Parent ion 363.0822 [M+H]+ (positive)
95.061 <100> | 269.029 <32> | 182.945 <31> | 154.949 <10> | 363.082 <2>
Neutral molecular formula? C16H19BrN4O. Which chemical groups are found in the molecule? amide, tertiary amine, benzene ring, piperazine, pyrazole, aryl bromide. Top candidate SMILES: Cc1n[nH]cc1CN1CCN(C(=O)c2ccc(Br)cc2)CC1. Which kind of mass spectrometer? Bruker timsTOF Pro 2. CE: 20/40/60 eV combined. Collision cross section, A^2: 186.0.
